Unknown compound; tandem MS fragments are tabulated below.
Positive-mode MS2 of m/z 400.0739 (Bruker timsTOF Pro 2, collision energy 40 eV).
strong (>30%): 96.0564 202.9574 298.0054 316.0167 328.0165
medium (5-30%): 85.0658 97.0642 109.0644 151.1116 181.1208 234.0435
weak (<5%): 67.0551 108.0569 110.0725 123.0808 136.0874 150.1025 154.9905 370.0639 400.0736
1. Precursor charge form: [M+H]+
2. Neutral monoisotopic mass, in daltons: 399.0656
3. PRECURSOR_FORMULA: C16H19ClN3O5S+
4. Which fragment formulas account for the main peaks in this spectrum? 328.0165 C12H11ClN3O4S+; 316.0167 C11H11ClN3O4S+; 202.9574 C7H4ClO3S+
5. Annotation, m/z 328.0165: C12H11ClN3O4S+
6. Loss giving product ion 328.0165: C4H8O
7. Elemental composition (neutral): C16H18ClN3O5S
8. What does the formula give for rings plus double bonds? 9
9. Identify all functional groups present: carboxylic acid, sulfonamide, benzene ring, pyrazole, aryl chloride
10. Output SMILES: Cc1c(NS(=O)(=O)c2ccc(C(=O)O)c(Cl)c2)cnn1C1CCOCC1
